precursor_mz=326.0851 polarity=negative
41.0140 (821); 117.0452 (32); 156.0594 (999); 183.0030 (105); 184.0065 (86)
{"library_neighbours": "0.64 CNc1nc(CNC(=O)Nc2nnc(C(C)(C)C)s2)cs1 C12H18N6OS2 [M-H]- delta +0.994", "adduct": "[M+Cl]-", "neutral_mass": "291.1154", "candidate_formulas": "C14H23Cl2NO (+0.1 ppm), C7H16F3N5O4 (+0.9 ppm), C13H17N5OS (+1.1 ppm), C12H19ClFN3O2 (+2.5 ppm); 13 CHNOPSFCl formulas within 5 ppm", "formula": "C13H17N5OS", "groups": "urea; pyridine", "smiles": "CC(C)(C)c1nsc(NC(=O)NCc2cccnc2)n1", "name": "3-(3-tert-butyl-1,2,4-thiadiazol-5-yl)-1-[(pyridin-3-yl)methyl]urea", "instrument": "Orbitrap ID-X", "collision_energy": "60% (normalized)"}
